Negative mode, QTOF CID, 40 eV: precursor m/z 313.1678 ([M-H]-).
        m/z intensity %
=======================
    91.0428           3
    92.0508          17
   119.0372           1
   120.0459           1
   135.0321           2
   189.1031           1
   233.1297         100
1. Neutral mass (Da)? 314.1743
2. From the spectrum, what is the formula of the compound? C17H22N4O2
3. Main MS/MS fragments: 233.1297 C13H17N2O2-, 92.0508 C6H6N-, 91.0428 C6H5N-
4. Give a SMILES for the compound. CC1CN(C(=O)c2ccc(NCc3cc[nH]n3)cc2)CC(C)O1
5. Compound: 4-(2,6-dimethylmorpholine-4-carbonyl)-N-[(1H-pyrazol-3-yl)methyl]aniline
